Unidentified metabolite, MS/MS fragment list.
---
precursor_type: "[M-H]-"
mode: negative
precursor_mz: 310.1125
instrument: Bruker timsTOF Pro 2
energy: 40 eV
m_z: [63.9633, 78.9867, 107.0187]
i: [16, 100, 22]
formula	C15H21NO4S
smiles	CCS(=O)(=O)CC(=O)NCC1CCOC1c1ccccc1
